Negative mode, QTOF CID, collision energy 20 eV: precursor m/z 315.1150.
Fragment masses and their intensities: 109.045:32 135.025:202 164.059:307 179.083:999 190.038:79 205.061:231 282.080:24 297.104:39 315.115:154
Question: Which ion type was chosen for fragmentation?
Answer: [M-H]-
Question: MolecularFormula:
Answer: C17H17FN2O3
Question: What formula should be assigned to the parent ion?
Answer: C17H16FN2O3-
Question: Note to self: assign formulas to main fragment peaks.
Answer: 297.104 C17H14FN2O2-; 205.061 C10H9N2O3-; 190.038 C9H6N2O3-; 179.083 C9H11N2O2-; 164.059 C8H8N2O2-; 135.025 C8H4FO-; 109.045 C7H6F-
Question: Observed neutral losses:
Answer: H2O (water) to 297.104
Question: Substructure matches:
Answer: amide; methoxy; benzene ring; aryl fluoride
Question: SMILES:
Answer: CNC(=O)c1cc(OC)ccc1NC(=O)Cc1ccc(F)cc1
Question: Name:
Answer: 2-[2-(4-fluorophenyl)acetamido]-5-methoxy-N-methylbenzamide
